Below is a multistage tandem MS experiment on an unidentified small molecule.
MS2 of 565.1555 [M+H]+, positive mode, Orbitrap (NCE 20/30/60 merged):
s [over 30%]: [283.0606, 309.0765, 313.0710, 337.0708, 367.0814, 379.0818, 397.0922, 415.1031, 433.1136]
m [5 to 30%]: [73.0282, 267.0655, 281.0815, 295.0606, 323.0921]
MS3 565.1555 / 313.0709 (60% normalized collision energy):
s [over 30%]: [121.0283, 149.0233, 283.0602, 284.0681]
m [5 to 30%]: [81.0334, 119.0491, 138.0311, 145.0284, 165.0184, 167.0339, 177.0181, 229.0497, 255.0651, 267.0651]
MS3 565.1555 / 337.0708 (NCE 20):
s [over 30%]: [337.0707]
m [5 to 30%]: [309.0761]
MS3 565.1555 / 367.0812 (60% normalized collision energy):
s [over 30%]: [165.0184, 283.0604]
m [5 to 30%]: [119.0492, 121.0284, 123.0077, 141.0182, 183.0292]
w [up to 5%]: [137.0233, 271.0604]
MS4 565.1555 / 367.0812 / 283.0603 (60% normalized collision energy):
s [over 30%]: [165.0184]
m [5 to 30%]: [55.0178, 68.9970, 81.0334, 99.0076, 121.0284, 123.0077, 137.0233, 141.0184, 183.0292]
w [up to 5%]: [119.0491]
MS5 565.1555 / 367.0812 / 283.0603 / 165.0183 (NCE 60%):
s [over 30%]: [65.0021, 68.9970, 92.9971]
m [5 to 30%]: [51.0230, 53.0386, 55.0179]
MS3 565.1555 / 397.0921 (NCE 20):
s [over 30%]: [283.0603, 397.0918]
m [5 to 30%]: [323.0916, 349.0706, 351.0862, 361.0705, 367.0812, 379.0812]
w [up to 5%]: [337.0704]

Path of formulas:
C26H29O14+, minus C9H16O8 gives C17H13O6+
C26H29O14+, minus C7H16O8 gives C19H13O6+
C26H29O14+, minus C6H14O7 gives C20H15O7+, minus C4H4O2 gives C16H11O5+
C26H29O14+, minus C5H12O6 gives C21H17O8+
formula: C26H28O14
class: Flavonoids / Flavonoid glycosides
smiles: O=c1cc(-c2ccc(O)cc2)oc2cc(O)c(C3OC(CO)C(O)C(O)C3OC3OCC(O)C(O)C3O)c(O)c12
name: Isovitexin 2''-O-arabinoside
